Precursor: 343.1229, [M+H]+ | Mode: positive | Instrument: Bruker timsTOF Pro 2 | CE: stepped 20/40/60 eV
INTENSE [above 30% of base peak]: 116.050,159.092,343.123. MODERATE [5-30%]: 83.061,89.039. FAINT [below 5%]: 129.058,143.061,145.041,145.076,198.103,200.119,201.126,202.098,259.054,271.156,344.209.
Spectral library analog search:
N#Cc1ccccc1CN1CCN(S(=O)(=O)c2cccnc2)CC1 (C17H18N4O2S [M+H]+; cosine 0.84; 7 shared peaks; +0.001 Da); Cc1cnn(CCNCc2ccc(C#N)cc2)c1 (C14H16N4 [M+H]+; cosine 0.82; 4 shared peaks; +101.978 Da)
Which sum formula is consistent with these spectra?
C17H18N4O2S
Annotated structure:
N#Cc1ccc(CN2CCN(S(=O)(=O)c3cccnc3)CC2)cc1
Name:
4-{[4-(pyridine-3-sulfonyl)piperazin-1-yl]methyl}benzonitrile
